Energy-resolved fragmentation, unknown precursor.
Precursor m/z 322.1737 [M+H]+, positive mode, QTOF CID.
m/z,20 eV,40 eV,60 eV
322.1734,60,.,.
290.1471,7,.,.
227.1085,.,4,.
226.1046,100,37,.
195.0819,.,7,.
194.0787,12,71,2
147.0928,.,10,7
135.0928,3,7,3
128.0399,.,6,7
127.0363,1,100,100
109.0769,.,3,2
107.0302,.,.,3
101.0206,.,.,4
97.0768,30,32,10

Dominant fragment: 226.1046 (C12H14F2NO+) at low energy, 127.0363 (C7H5F2+) at high energy.
What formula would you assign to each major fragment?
226.1046 C12H14F2NO+, 194.0787 C11H10F2N+, 127.0363 C7H5F2+, 97.0768 C5H9N2+
Q: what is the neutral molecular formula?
C17H21F2N3O
Propose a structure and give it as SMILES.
COC1CC(c2nc(C)c(C)[nH]2)N(Cc2cc(F)ccc2F)C1
